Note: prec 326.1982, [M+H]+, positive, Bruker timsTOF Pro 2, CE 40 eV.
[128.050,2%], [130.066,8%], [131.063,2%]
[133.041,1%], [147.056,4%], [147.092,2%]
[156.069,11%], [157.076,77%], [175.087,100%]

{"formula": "C18H23N5O", "smiles": "Cc1cnn(C2CCN(C(=O)c3cccnc3N3CCCC3)C2)c1"}
